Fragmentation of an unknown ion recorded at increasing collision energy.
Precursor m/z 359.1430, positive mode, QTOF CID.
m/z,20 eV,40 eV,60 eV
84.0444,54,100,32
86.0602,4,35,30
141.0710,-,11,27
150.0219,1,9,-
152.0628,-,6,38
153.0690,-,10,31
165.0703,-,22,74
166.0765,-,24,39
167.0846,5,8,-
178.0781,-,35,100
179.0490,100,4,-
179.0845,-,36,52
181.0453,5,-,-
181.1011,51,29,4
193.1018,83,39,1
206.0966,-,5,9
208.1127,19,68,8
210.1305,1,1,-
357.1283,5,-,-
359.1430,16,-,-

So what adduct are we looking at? [M+H]+
Based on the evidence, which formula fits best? C19H22N2O3S
Structure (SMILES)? O=S(=O)(N1CC=C(c2cccc3ccccc23)CC1)N1CCOCC1
Proper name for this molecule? 4-{[4-(naphthalen-1-yl)-1,2,3,6-tetrahydropyridin-1-yl]sulfonyl}morpholine
